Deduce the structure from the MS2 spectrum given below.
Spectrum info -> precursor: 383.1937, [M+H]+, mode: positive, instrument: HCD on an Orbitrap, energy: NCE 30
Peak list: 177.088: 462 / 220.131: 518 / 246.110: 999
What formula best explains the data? C18H22N8O2
Identify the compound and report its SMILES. O(CC)c1ccc(NC(=O)N2CCN(c3ncnc4c3nnn4C)CC2)cc1
